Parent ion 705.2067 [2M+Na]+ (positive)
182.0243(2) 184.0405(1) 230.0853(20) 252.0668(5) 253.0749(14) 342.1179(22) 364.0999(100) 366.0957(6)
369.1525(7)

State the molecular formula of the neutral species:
C16H20FNO4S
Tentative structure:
CC(C)(Oc1ccc(F)cc1)C(=O)N1CC2CS(=O)(=O)CC2C1
Instrument:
Bruker timsTOF Pro 2
Collision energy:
40 eV
CCS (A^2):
251.0
